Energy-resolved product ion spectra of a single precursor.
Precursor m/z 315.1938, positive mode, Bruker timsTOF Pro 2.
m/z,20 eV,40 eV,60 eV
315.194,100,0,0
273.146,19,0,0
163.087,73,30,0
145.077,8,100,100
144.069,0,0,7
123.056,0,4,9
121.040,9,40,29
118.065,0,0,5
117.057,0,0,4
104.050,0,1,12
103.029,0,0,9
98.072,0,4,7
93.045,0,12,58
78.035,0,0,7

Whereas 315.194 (C16H23N6O+) is the most intense fragment under gentle conditions, 145.077 (C9H9N2+) prevails under harsh ones.
Question: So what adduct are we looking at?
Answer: [M+H]+
Question: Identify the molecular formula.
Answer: C16H22N6O
Question: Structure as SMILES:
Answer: Cc1nc(C)n(C2CN(C(=O)c3cccnc3NC(C)C)C2)n1
